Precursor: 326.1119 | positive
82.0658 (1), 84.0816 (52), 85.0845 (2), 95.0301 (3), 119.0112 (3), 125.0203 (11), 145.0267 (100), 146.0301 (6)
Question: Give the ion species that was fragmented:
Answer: [M+H]+
Question: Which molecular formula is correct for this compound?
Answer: C15H14F3N3O2
Question: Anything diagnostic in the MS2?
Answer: 84.0816 = tetrahydropyridinium (piperidine type)
Question: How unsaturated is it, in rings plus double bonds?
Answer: 9
Question: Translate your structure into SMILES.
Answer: O=C(Cc1cc(F)c(F)cc1F)N1CCCCC1c1ncon1
Question: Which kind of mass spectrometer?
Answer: Bruker timsTOF Pro 2
Question: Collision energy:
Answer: 60 eV
Question: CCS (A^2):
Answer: 167.3
